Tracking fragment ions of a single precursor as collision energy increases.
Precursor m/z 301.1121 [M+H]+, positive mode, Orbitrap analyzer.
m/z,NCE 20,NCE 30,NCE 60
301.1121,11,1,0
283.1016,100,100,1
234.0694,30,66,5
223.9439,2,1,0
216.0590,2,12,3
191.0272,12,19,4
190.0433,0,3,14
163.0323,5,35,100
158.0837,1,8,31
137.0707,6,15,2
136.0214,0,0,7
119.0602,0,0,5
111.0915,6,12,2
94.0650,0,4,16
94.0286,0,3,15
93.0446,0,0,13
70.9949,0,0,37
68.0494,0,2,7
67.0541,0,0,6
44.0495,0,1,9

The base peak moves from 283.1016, C15H15N4S+, at the lowest energy to 163.0323, C8H7N2S+, at the highest.
{"formula": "C15H16N4OS", "name": "N-[2-(1H-pyrrol-1-yl)ethyl]-2-[2-(1H-pyrrol-1-yl)-1,3-thiazol-4-yl]acetamide", "smiles": "O=C(Cc1csc(-n2cccc2)n1)NCCn1cccc1"}
